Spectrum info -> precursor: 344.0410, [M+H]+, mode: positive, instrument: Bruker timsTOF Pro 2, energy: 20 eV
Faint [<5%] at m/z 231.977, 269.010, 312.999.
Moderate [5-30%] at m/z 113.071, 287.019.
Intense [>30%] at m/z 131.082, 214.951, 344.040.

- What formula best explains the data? C13H15BrFN3O2
- Candidate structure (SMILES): CNC(=O)NC1CN(C(=O)c2cc(F)cc(Br)c2C)C1
